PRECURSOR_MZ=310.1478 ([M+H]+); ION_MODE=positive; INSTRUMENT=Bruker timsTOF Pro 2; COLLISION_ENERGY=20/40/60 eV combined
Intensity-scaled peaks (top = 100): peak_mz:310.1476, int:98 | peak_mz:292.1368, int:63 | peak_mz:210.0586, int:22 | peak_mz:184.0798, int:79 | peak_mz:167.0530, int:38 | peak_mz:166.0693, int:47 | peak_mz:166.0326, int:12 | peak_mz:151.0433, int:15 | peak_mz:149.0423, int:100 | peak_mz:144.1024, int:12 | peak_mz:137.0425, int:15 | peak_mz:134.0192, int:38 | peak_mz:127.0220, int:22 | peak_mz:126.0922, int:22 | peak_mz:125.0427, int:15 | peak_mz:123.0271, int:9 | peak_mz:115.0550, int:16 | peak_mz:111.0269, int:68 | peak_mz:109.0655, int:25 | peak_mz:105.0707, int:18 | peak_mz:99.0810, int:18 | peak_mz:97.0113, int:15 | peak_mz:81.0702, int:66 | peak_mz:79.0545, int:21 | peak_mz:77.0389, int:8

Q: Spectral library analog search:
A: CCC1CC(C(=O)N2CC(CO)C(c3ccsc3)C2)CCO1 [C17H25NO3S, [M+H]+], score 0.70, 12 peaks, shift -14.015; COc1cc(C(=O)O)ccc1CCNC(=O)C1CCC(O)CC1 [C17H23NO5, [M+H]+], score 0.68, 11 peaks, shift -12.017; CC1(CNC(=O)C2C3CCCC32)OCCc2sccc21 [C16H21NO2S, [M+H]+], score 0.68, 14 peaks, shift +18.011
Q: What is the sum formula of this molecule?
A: C16H23NO3S
Q: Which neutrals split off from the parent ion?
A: H2O (water) to 292.1368
Q: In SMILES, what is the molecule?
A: C1CCCCC1(O)C(=O)NCC1(C)OCCc2sccc21
Q: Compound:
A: 1-hydroxy-N-({4-methyl-4H,6H,7H-thieno[3,2-c]pyran-4-yl}methyl)cyclohexane-1-carboxamide
